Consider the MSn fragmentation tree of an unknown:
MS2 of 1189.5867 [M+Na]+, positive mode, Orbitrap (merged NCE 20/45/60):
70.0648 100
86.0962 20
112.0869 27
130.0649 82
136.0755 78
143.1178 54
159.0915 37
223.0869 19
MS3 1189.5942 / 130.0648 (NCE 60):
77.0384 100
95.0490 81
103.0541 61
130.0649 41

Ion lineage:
C56H78N16NaO12+, minus C47H70N15NaO12 gives C9H8N+
FORMULA: C56H78N16O12
SMILES: C(=O)(NCC)C1CCCN1C(=O)C(CCCN=C(N)N)NC(=O)C(CC(C)C)NC(=O)C(C)NC(=O)C(Cc1ccc(O)cc1)NC(=O)C(CO)NC(=O)C(Cc1c[nH]c2ccccc12)NC(=O)C(Cc1cnc[nH]1)NC(=O)C1CCC(=O)N1
NAME: Alarelin
